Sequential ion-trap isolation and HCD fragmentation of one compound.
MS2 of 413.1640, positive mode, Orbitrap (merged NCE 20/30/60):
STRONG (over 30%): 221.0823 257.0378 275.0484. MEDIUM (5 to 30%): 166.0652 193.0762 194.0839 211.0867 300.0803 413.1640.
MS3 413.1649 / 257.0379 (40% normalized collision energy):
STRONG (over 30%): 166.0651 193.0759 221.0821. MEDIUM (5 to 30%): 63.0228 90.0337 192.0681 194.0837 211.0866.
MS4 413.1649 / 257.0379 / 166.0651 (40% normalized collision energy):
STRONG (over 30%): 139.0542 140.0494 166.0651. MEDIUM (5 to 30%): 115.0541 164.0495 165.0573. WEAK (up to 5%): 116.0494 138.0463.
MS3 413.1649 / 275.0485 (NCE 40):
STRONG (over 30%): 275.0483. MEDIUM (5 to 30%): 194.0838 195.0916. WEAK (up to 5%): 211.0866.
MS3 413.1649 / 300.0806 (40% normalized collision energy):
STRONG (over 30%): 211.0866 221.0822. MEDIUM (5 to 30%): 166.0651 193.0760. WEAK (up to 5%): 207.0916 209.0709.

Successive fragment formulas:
C21H25N4O3S+, minus C8H16N2O gives C13H9N2O2S+
C21H25N4O3S+, minus C6H11NO gives C15H14N3O2S+
1. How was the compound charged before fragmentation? [M+H]+
2. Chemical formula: C21H24N4O3S
3. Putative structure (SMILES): CN(CC(=O)NC1CCCC1)S(=O)(=O)c1ccc2nc(-c3ccccc3)[nH]c2c1
4. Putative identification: N-CYCLOPENTYL-2-(N-METHYL2-PHENYL-1H-1,3-BENZODIAZOLE-5-SULFONAMIDO)ACETAMIDE
